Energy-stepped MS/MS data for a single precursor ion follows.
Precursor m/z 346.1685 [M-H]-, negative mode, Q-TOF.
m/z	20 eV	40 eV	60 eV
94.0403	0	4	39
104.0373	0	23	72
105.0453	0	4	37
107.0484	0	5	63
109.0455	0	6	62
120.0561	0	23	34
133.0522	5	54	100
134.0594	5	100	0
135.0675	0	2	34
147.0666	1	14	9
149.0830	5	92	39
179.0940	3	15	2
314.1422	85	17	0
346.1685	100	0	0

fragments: 314.1422 C16H17FN5O-, 179.0940 C8H11N4O-, 149.0830 C7H9N4-, 147.0666 C7H7N4-, 134.0594 C8H8NO-, 120.0561 C6H6N3-, 109.0455 C7H6F-, 105.0453 C6H5N2-
formula: C17H22FN5O2
smiles: COC1CN(CC(=O)NCc2ccc(C)c(F)c2)CC1c1c[nH]nn1
